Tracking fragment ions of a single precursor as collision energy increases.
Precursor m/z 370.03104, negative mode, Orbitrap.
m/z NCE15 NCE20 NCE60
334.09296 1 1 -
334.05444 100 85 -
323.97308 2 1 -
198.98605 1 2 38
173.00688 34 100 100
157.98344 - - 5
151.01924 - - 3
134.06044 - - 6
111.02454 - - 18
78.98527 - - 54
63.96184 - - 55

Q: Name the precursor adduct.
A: [M+Cl]-
Q: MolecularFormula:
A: C16H14FNO4S
Q: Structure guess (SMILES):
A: c1cc(F)ccc1S(=O)(=O)CC(=O)Nc1cccc(C(C)=O)c1
